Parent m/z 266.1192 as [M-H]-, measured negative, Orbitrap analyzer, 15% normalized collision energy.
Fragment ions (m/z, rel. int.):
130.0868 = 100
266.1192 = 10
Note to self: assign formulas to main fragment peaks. 130.0868 C6H12NO2-
Determine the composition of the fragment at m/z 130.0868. C6H12NO2-
Assign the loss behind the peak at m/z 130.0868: C8H5FO
Which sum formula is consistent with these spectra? C14H18FNO3
Calc. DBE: 6
Groups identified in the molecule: carboxylic acid, amide, benzene ring, aryl fluoride
Output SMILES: CCC(C)N(CC(=O)O)C(=O)Cc1ccccc1F
